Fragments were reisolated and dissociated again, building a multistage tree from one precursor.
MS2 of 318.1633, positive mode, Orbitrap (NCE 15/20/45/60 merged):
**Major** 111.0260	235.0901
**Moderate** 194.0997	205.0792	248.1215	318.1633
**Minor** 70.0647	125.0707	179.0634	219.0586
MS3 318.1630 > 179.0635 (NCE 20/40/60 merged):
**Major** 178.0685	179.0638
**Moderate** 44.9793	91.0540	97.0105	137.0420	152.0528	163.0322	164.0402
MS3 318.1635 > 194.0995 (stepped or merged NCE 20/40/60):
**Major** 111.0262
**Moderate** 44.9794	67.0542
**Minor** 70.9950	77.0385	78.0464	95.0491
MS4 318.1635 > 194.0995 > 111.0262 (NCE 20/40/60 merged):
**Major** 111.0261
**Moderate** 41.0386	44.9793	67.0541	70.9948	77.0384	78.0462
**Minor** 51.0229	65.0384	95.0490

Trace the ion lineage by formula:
C17H24N3OS+ -(C6H8N2O)-> C11H16NS+ -(C5H9N)-> C6H7S+
How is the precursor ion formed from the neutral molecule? [M+H]+
Which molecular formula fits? C17H23N3OS
What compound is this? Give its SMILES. c1(C)ccsc1CN1CCC(Oc2ncc(CC)cn2)CC1
Identify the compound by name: 5-ethyl-2-({1-[(3-methylthiophen-2-yl)methyl]piperidin-4-yl}oxy)pyrimidine
